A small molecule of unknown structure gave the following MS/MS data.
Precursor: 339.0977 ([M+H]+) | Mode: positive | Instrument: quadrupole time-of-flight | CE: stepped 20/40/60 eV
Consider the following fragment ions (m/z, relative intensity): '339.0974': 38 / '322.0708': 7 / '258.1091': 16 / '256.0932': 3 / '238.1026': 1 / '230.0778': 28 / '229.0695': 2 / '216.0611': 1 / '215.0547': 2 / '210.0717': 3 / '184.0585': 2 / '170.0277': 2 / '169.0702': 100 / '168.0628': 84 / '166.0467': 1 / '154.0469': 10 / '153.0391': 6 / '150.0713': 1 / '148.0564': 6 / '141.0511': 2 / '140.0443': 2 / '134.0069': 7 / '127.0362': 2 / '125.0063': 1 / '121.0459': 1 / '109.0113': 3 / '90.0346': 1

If [M+H]+ is correct, the neutral compound is 339.0977 - 1.0073 = 338.0904 Da.
Taking C16H16F2N2O2S from the 99 candidates at 10 ppm (+1.1 ppm error, RDBE 9).
Product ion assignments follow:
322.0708 C16H14F2NO2S+, loss of ammonia (H3N)
258.1091 C16H14F2N+, loss of H3NO2S
256.0932 C16H12F2N+, loss of H5NO2S
230.0778 C14H10F2N+, loss of C2H7NO2S
168.0628 C9H8F2N+, loss of C7H9NO2S
154.0469 C8H6F2N+, loss of C8H11NO2S
Which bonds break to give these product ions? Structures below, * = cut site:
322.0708 *S(=O)(=O)c1ccccc1CN1CCCc2cc(F)c(F)cc21
258.1091 *c1ccccc1CN1CCCc2cc(F)c(F)cc21
256.0932 *c1ccccc1CN1CCCc2cc(F)c(F)cc21
168.0628 *N1CCCc2cc(F)c(F)cc21
Identity: 2-[(6,7-difluoro-1,2,3,4-tetrahydroquinolin-1-yl)methyl]benzene-1-sulfonamide, C16H16F2N2O2S, structure c1ccc(CN2CCCc3cc(F)c(F)cc32)c(S(N)(=O)=O)c1.
